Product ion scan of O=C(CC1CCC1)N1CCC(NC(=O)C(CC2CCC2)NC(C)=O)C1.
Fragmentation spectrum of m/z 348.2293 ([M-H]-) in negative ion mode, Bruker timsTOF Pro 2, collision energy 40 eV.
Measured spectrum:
small peaks, ≤ 5 %: 153.103 [C8H13N2O-],165.103 [C9H13N2O-],193.135 [C11H17N2O-]
mid-size peaks, 5–30 %: 141.104 [C7H13N2O-],181.135 [C10H17N2O-]
big peaks, > 30 %: 210.161 [C11H20N3O-],306.220 [C17H28N3O2-]
